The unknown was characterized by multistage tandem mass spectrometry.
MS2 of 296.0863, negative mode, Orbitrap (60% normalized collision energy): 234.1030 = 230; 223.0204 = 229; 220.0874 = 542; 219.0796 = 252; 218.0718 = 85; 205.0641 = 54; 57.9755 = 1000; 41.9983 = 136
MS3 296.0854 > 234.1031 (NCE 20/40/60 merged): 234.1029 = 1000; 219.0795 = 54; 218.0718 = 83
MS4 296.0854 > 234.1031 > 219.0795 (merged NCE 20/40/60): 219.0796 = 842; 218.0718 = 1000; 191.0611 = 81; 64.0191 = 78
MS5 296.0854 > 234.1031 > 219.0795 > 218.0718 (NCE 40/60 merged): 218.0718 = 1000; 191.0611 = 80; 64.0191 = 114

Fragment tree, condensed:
C16H14N3OS- -(CH2OS)-> C15H12N3- -(CH3)-> C14H9N3- -(H)-> C14H8N3-
adduct	[M-H]-
formula	C16H15N3OS
name	Tanaproget
smiles	Cn1c(C#N)ccc1-c1ccc2c(c1)C(C)(C)OC(=S)N2
